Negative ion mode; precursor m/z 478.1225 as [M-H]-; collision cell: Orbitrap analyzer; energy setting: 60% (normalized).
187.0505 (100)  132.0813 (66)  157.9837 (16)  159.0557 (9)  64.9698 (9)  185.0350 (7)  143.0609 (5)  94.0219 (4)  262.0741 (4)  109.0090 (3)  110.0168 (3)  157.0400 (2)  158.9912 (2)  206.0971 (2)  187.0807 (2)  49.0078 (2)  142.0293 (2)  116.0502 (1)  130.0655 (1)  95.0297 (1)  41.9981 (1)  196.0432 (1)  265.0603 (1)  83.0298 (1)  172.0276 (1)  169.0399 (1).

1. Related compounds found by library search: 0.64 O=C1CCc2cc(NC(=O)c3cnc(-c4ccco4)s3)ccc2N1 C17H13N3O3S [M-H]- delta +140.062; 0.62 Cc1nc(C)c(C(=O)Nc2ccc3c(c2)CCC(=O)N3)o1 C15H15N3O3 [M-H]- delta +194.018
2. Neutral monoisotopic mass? 479.1315
3. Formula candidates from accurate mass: C11H22F5N5O10 (+2.3 ppm), C15H25F4N5O4S2 (+2.9 ppm), C25H22FN3O4S (-3.6 ppm); 172 CHNOPSFCl formulas within 5 ppm
4. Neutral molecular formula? C25H22FN3O4S
5. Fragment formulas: 187.0505 C10H7N2O2-, 159.0557 C9H7N2O-, 143.0609 C9H7N2-, 132.0813 C9H10N-, 64.9698 HO2S-
6. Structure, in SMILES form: CC1Cc2ccccc2N1S(=O)(=O)c1ccc(F)c(C(=O)Nc2ccc3c(c2)CCC(=O)N3)c1
